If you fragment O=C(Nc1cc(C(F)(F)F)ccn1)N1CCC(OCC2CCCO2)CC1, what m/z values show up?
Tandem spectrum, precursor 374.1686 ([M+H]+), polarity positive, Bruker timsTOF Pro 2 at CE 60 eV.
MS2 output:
67.055  8 C5H7+, 82.066  4 C5H8N+, 84.082  31 C5H10N+, 85.066  8 C5H9O+, 110.060  3 C6H8NO+, 126.016  11, 146.022  100 C6H3F3N+, 164.033  5, 189.028  77 C7H4F3N2O+
